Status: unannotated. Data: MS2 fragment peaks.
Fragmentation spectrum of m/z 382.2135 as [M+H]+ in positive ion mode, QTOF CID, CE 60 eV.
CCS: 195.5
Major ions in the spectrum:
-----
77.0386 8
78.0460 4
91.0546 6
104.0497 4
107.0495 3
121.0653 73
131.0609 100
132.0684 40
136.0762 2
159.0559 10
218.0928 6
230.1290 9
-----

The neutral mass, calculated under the [M+H]+ assumption, is 382.2135 - 1.0073 = 381.2062 Da.
49 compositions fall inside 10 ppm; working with C22H27N3O3 (+2.6 ppm; RDBE 11).
Product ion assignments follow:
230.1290 C13H16N3O+, loss of C9H12O2
159.0559 C9H7N2O+, loss of C13H21NO2
132.0684 C8H8N2+, loss of C14H20NO3
131.0609 C8H7N2+, loss of C14H21NO3
121.0653 C8H9O+, loss of C14H19N3O2; methoxybenzyl
91.0546 C7H7+, loss of C15H21N3O3; benzyl/tropylium
77.0386 C6H5+, loss of C16H23N3O3; phenyl
Verdict: COc1ccc(CN(C(=O)Cc2c[nH]c3ncccc23)C(CO)C(C)C)cc1 (formula C22H27N3O3).
